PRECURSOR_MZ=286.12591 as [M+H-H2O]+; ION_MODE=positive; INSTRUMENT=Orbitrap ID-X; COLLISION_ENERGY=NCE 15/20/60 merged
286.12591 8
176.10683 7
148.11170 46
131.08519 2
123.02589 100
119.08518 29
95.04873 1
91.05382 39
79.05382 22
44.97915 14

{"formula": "C17H21NO2S", "precursor_ion": "C17H20NOS+", "fragments": "148.11170 C10H14N+, 123.02589 C7H7S+, 119.08518 C9H11+, 91.05382 C7H7+, 79.05382 C6H7+", "smiles": "C(C)C(C(=O)NCCC(O)c1cccs1)c1ccccc1"}
